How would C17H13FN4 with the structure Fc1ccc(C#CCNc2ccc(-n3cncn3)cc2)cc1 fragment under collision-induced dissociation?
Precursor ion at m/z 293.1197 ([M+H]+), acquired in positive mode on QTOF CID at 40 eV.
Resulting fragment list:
> 30 %: m/z 160.075 [C8H8N4+]; 146.072 [C8H8N3+]; 133.064; 133.046 [C9H6F+]
5–30 %: m/z 173.083 [C9H9N4+]; 132.057; 119.061; 118.054; 106.053
≤ 5 %: m/z 293.120 [C17H14FN4+]; 120.057; 119.049; 117.046; 105.046; 79.043
